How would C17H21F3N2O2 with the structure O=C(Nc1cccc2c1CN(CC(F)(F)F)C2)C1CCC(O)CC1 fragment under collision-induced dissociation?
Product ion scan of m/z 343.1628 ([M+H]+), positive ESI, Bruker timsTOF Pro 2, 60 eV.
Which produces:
77.039 27
79.054 81
81.070 100
83.010 7
91.055 26
93.058 18
97.063 4
106.065 25
108.081 32
110.021 7
118.066 6
120.081 33
130.066 4
132.065 4
214.071 7
215.079 33
